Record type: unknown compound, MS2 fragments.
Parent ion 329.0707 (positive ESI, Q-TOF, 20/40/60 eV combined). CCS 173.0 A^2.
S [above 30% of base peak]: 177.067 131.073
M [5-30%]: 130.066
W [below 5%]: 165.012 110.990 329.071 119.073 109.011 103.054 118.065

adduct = [M+H]+
precursor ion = C15H13N4O3S+
fragments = 177.067 C9H9N2O2+, 165.012 C7H5N2OS+, 131.073 C9H9N+, 130.066 C9H8N+
formula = C15H12N4O3S
smiles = O=[N+]([O-])c1ccc2c(c1)N(Cc1nnc(-c3cccs3)o1)CC2
name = 6-nitro-1-{[5-(thiophen-2-yl)-1,3,4-oxadiazol-2-yl]methyl}-2,3-dihydro-1H-indole
